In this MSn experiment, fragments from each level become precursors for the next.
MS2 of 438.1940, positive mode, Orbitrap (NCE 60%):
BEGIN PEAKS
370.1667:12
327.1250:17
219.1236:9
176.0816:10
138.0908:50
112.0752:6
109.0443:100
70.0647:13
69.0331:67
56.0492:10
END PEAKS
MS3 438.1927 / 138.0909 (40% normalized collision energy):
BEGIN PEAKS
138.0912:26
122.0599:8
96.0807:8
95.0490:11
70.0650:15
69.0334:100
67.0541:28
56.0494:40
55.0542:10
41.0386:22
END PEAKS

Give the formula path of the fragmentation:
C23H25FN5O3+, minus C15H13FN4O2 gives C8H12NO+
{"adduct": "[M+H]+", "formula": "C23H24FN5O3", "smiles": "c1ccc(F)c(Cn2c(=O)c3c(N4CCN(C(=O)C5CC5)CC4)ccnc3n(C)c2=O)c1"}
